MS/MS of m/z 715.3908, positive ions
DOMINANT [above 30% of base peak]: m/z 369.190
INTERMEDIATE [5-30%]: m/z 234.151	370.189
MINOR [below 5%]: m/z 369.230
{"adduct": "[2M+Na]+", "formula": "C18H26N4O3", "fragments": "369.190 C18H26N4NaO3+, 234.151 C14H20NO2+", "smiles": "O(C)c1ccc(CCN2CC(OC)CC2c2n[nH]c(=O)n2CC)cc1", "instrument": "Bruker timsTOF Pro 2", "collision_energy": "60 eV", "ccs": "251.8"}
